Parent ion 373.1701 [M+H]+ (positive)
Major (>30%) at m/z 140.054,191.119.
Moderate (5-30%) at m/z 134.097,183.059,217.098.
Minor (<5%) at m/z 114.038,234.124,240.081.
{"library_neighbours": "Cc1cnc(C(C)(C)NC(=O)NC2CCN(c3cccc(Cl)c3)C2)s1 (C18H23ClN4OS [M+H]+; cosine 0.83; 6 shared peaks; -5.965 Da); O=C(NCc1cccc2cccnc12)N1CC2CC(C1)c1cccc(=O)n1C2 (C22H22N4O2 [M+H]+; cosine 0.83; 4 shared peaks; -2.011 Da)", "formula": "C19H24N4O2S", "name": "3-[1-(2,4-dimethyl-1,3-thiazol-5-yl)ethyl]-1-[2-oxo-2-(1,2,3,4-tetrahydroquinolin-1-yl)ethyl]urea", "smiles": "Cc1nc(C)c(C(C)NC(=O)NCC(=O)N2CCCc3ccccc32)s1", "instrument": "Bruker timsTOF Pro 2", "collision_energy": "20 eV", "ccs": "185.9"}
